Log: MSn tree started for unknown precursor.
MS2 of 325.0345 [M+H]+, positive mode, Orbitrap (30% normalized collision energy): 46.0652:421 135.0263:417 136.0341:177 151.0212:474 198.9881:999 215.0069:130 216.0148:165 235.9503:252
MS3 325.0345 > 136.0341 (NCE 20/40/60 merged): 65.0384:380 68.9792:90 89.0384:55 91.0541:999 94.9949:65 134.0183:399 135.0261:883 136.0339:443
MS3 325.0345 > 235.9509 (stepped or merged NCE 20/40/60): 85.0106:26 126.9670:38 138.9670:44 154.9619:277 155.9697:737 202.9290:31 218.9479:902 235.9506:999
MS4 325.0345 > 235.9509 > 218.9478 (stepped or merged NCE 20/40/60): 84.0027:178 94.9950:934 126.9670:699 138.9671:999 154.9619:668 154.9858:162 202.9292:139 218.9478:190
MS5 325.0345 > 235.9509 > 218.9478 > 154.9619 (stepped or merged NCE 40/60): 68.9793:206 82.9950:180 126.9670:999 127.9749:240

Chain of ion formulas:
C10H17N2O4S3+ -(C2H9N2O4S2)-> C8H8S+
C10H17N2O4S3+ -(C4H11NO)-> C6H6NO3S3+ -(HO)-> C6H5NO2S3+ -(H2NOS)-> C6H3OS2+
Formula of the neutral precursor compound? C10H16N2O4S3
SMILES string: CCNC1CC(C)S(=O)(=O)c2sc(S(N)(=O)=O)cc21
Compound: dorzolamide
